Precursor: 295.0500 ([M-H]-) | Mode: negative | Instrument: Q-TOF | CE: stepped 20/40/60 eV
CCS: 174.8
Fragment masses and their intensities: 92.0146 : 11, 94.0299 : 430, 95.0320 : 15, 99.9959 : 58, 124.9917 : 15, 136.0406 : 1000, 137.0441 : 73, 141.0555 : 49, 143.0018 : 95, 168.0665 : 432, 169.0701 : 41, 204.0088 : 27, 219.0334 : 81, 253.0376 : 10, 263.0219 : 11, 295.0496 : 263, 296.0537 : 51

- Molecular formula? C13H13ClN2O4
- SMILES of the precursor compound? COC(=O)c1cc(CNC(=O)c2cc(Cl)c[nH]2)oc1C
